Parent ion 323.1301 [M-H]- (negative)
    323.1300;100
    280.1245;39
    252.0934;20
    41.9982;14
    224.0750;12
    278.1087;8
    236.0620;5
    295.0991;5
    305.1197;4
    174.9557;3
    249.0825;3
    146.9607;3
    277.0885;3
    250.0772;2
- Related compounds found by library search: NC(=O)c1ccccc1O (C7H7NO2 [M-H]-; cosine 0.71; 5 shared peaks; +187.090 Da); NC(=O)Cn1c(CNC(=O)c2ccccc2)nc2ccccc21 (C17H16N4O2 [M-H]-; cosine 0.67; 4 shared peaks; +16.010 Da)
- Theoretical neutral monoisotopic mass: 324.1386
- Formulas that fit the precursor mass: C13H20N6O2S (+1.6 ppm), C8H15F3N10O (-2.7 ppm), C18H17FN4O (-3.9 ppm); 24 CHNOPSFCl formulas within 5 ppm
- Molecular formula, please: C18H17FN4O
- Interpreted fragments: 280.1245 C17H15FN3-, 278.1087 C17H13FN3-, 252.0934 C15H11FN3-, 224.0750 C14H9FN2-, 41.9982 CNO-
- Characteristic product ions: 41.9982 = cyanate
- Putative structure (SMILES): NC(=O)c1cccc2[nH]c(-c3ccc(C4CCCN4)cc3F)nc12
- Which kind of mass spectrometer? Orbitrap ID-X, MSn scans merged into one pseudo-MS2
- CE: merged NCE 20/40/45/60
